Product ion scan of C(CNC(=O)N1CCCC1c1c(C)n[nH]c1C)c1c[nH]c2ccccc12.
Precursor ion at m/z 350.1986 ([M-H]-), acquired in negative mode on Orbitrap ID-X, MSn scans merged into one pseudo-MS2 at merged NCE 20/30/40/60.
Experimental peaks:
dominant | 159.093 [C10H11N2-],350.198 [C20H24N5O-]
intermediate | 41.998 [CNO-],59.025 [CH3N2O-],95.061 [C5H7N2-],129.058 [C9H7N-],131.061 [C8H7N2-],147.093 [C9H11N2-],164.119 [C9H14N3-],202.098 [C11H12N3O-]
minor | 134.085 [C8H10N2-],142.066 [C10H8N-]
